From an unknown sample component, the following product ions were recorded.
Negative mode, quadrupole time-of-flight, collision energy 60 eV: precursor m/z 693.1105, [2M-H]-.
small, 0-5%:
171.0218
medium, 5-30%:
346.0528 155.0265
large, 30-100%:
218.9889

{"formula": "C14H18ClNO5S", "smiles": "COCc1cc(Cl)cc(S(=O)(=O)N2CCCCC2C(=O)O)c1", "name": "1-[3-chloro-5-(methoxymethyl)benzenesulfonyl]piperidine-2-carboxylic acid"}
